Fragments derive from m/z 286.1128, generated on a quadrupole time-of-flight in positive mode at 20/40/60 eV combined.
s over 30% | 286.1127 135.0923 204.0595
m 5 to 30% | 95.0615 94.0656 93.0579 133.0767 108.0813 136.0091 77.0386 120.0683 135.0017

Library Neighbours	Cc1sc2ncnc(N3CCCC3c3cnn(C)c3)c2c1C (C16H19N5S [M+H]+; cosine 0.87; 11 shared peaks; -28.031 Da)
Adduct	[M+H]+
Formula	C14H15N5S
Fragments	204.0595 C10H10N3S+, 135.0923 C8H11N2+, 95.0615 C5H7N2+
Groups	pyrrolidine; thiophene; pyrazole; pyrimidine
Smiles	Cn1cc(C2CCCN2c2ncnc3sccc23)cn1
